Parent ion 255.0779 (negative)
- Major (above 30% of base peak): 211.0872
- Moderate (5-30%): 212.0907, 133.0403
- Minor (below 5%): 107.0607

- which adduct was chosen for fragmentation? [M-H]-
- Determine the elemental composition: C14H12N2O3
- Parent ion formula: C14H11N2O3-
- Major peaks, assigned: 211.0872 C13H11N2O-; 133.0403 C7H5N2O-
- How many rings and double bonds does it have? 10
- Structure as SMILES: Cc1ccnc(NC(=O)c2ccccc2C(=O)O)c1
- MS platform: Bruker timsTOF Pro 2
- Collision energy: 20 eV
